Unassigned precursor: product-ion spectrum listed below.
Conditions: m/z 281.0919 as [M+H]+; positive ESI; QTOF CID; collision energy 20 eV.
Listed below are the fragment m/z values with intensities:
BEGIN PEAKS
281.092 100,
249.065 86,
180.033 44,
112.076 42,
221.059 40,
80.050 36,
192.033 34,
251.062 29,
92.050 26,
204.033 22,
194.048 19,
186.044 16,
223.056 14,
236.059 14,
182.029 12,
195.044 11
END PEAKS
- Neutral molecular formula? C11H13ClN6O
- Structure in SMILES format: COC1CN(c2ncc(Cl)cn2)CC1c1c[nH]nn1
- Name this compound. 5-chloro-2-[(3S,4S)-3-methoxy-4-(1H-1,2,3-triazol-4-yl)pyrrolidin-1-yl]pyrimidine
